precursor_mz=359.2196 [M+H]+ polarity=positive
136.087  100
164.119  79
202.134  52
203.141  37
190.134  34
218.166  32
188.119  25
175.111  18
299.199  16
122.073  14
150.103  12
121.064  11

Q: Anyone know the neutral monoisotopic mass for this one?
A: 358.2117
Q: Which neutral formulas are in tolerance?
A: C18H26N6O2 (+1.7 ppm), C18H28F6 (+7.8 ppm), C23H26N4 (-9.6 ppm), C10H27FN8O5 (+9.7 ppm); 41 CHNOPSFCl formulas within 10 ppm
Q: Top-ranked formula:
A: C18H26N6O2
Q: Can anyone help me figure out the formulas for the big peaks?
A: 218.166 C13H20N3+, 202.134 C12H16N3+, 190.134 C11H16N3+, 164.119 C9H14N3+, 136.087 C7H10N3+
Q: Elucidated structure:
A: CCn1cnnc1C1CCCN(c2cc(C(C)(C)C)nc(C(=O)O)n2)C1
Q: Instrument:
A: Bruker timsTOF Pro 2
Q: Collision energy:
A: 60 eV
Q: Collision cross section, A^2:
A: 186.9
